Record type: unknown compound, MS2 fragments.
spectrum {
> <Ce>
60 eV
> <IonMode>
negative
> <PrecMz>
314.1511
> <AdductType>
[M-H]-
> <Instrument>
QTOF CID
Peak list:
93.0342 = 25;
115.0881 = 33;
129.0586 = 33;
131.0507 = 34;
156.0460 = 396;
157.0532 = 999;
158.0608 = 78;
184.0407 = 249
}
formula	C17H21N3O3
smiles	CCNC(=O)C(C)NC(=O)c1c[nH]cc1-c1ccccc1OC
